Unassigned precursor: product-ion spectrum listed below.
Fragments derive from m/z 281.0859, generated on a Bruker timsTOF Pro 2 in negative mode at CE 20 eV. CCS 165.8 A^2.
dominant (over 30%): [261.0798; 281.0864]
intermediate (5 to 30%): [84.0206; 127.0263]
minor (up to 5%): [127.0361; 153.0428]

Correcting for [M-H]-, the parent compound comes out at 281.0859 + 1.0073 = 282.0932 Da.
31 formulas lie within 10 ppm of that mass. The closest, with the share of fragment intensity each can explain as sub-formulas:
C12H12F2N4O2 +1.2 ppm, 100%
C9H13F3N4O3 -2.8 ppm, 100%
C10H17F2N2O3P -4.6 ppm, 100%
C11H17ClF2N2O2 -5.3 ppm, 100%
Explained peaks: C12H12F2N4O2 ties C9H13F3N4O3. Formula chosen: C12H12F2N4O2 (+1.2 ppm, RDBE 8).
Going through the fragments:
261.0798 C12H10FN4O2-, loss of hydrogen fluoride (FH)
127.0263 C3H3N4O2-, loss of C9H8F2
84.0206 C2H2N3O-, loss of C10H9F2NO
Cleaved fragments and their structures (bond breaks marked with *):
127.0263 *NC(=O)c1nc(=O)[nH][nH]1
84.0206 *c1nc(=O)[nH][nH]1
So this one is N-[1-(2,6-difluorophenyl)propan-2-yl]-5-oxo-2,5-dihydro-1H-1,2,4-triazole-3-carboxamide, C12H12F2N4O2, with SMILES CC(Cc1c(F)cccc1F)NC(=O)c1nc(=O)[nH][nH]1.
